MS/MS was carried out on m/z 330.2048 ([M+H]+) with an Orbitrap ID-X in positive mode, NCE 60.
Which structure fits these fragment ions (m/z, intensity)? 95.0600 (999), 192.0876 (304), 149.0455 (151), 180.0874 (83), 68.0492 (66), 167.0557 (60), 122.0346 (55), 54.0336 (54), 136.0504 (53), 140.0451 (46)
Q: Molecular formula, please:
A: C16H23N7O
Q: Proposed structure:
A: COc1nc(N(C)Cc2cnn(C)c2)nc2c1cnn2C(C)(C)C
